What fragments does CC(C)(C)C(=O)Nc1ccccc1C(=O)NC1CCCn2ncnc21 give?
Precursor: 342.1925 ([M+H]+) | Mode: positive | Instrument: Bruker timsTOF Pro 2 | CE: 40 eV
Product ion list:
large (30-100%) | 204.103
medium (5-30%) | 122.072; 120.045; 160.113; 139.099
